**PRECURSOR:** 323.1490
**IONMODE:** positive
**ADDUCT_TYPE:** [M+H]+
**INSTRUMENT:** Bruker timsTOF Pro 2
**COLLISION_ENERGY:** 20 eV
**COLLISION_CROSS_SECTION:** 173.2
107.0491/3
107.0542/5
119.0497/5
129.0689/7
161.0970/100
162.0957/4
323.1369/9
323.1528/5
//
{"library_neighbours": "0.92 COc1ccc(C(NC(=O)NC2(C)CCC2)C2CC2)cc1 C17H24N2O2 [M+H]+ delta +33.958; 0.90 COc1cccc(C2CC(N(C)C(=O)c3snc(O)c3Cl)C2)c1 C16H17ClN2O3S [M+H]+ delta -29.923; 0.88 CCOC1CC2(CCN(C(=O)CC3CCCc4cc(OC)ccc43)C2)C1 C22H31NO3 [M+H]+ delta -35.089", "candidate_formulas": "C11H15FN10O (+0.9 ppm), C13H19ClN8 (-1.2 ppm), C14H23FO7 (-3.3 ppm), C18H18N4O2 (-3.9 ppm), C12H24Cl2N6 (-6.9 ppm); 38 CHNOPSFCl formulas within 10 ppm", "formula": "C18H18N4O2", "fragments": "129.0689 C10H9+, 119.0497 C8H7O+, 107.0491 C7H7O+", "name": "N-[cyclopropyl(4-methoxyphenyl)methyl]imidazo[1,2-a]pyrimidine-2-carboxamide", "smiles": "COc1ccc(C(NC(=O)c2cn3cccnc3n2)C2CC2)cc1"}
